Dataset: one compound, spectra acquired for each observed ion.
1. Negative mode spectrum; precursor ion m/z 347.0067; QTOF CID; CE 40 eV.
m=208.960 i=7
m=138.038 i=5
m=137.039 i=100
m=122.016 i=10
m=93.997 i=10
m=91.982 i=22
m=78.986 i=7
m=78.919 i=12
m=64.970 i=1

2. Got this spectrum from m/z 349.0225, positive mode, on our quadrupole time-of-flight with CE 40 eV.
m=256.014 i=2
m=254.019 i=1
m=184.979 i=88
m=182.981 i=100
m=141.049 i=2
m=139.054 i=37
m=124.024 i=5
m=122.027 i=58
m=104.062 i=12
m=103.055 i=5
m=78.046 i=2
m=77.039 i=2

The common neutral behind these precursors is 348.0140 from 347.0067 as [M-H]-, 348.0152 from 349.0225 as [M+H]+.
1. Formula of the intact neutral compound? C12H17BrN2O3S
2. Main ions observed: from the [M-H]- precursor, 208.960 C9H6BrO-, 93.997 CH4NO2S-, 91.982 CH2NO2S-, 78.986 CH3O2S-, 78.919 Br-
3. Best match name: 2-(3-bromo-4-methylphenyl)-N-(2-methanesulfonamidoethyl)acetamide
4. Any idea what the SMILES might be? Cc1ccc(CC(=O)NCCNS(C)(=O)=O)cc1Br
